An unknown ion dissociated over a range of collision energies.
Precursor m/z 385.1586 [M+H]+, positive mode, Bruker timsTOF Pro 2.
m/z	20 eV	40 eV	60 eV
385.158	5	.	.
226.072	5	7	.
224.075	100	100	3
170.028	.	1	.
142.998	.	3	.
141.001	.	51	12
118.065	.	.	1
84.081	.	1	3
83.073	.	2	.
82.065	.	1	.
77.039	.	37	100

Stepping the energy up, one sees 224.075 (C11H14NO2S+) lose its lead to 77.039 (C6H5+).
1. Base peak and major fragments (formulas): 224.075 C11H14NO2S+, 141.001 C6H5O2S+, 77.039 C6H5+
2. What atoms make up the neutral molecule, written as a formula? C21H24N2O3S
3. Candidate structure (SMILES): CC1Cc2ccccc2N1C(=O)C1CCCCN1S(=O)(=O)c1ccccc1
